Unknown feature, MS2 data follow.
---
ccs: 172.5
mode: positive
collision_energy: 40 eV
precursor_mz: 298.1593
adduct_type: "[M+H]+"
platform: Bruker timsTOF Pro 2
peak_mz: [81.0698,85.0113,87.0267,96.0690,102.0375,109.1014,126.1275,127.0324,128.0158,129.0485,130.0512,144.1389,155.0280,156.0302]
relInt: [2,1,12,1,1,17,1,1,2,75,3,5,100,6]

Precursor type [M+H]+; M(neutral) = 298.1593 - 1.0073 = 297.1520 Da.
Candidates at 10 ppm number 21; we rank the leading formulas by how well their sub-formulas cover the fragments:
C14H23N3O2S +3.1 ppm, 95%
C9H24ClN7S +6.0 ppm, 92%
C12H25FNO4P +5.0 ppm, 88%
C9H21F2N7S -9.1 ppm, 50%
Taking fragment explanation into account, C14H23N3O2S ranks highest (+3.1 ppm; RDBE 5).
MS2 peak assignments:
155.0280 C6H7N2OS+, loss of C8H17NO
144.1389 C8H18NO+, loss of C6H6N2OS
129.0485 C5H9N2S+, loss of C9H15NO2
109.1014 C8H13+, loss of C6H11N3O2S
Bond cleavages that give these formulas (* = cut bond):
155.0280 *C(=O)Nc1nc(C)c(C)s1
144.1389 *NCC1(CCO)CCCC1
129.0485 *Nc1nc(C)c(C)s1
109.1014 *CCC1(C*)CCCC1
Thus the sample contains 3-(4,5-dimethyl-1,3-thiazol-2-yl)-1-{[1-(2-hydroxyethyl)cyclopentyl]methyl}urea (C14H23N3O2S), drawn as Cc1nc(NC(=O)NCC2(CCO)CCCC2)sc1C.
